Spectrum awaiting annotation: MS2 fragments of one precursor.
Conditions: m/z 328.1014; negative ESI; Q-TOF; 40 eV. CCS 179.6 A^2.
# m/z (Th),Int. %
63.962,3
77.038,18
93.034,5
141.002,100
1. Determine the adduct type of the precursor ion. [M-H]-
2. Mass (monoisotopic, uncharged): 329.1086
3. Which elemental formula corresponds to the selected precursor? C18H18NO3S-
4. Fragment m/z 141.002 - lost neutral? C12H13NO
5. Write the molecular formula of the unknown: C18H19NO3S
6. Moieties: amide; sulfone; benzene ring
7. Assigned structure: C1(C)CC1C(=O)Nc1ccccc1CS(=O)(=O)c1ccccc1
